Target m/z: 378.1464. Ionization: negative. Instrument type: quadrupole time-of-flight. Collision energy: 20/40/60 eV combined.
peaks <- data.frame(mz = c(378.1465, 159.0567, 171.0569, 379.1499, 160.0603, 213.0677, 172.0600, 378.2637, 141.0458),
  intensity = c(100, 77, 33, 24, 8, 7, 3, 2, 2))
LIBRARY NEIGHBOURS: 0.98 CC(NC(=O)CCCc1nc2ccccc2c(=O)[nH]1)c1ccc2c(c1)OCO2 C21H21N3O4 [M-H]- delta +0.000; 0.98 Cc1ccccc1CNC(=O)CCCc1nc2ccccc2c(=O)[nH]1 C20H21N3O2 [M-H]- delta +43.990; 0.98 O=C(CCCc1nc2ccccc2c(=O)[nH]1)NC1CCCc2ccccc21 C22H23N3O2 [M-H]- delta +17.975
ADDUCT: [M-H]-
NEUTRAL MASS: 379.1532
FORMULA: C21H21N3O4
RDBE: 13
NAME: N-[2-(1,3-dioxaindan-5-yl)ethyl]-4-(4-oxo-3,4-dihydroquinazolin-2-yl)butanamide
SMILES: O=C(CCCc1nc2ccccc2c(=O)[nH]1)NCCc1ccc2c(c1)OCO2
